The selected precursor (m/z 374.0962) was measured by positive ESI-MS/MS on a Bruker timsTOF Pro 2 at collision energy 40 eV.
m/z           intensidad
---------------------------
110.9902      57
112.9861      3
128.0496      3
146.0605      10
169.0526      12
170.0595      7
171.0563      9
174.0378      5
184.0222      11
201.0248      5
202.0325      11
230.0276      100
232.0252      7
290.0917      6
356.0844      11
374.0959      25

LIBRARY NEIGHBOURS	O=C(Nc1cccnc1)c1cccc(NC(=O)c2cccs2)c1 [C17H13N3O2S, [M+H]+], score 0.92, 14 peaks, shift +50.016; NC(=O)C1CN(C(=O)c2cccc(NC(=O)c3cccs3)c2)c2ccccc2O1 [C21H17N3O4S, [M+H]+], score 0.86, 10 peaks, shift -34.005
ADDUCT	[M+H]+
NEUTRAL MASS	373.0885
FORMULA	C21H15N3O2S
SMILES	O=C(Nc1cnc2ccccc2c1)c1cccc(NC(=O)c2cccs2)c1
